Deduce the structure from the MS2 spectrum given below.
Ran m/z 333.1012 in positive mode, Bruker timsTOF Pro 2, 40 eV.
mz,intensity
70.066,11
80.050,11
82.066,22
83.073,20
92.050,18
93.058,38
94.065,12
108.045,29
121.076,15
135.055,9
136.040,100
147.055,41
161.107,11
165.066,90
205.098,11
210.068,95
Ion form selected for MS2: [M+H]+. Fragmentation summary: 210.068 C11H13ClNO+, 165.066 C8H9N2O2+, 147.055 C8H7N2O+, 136.040 C7H6NO2+, 108.045 C6H6NO+, 93.058 C6H7N+, 83.073 C5H9N+, 82.066 C5H8N+. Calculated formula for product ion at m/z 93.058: C6H7N+. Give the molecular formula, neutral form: C17H17ClN2O3. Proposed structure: C(=O)(O)c1cccnc1CN1CCC(Oc2ccccc2Cl)C1.
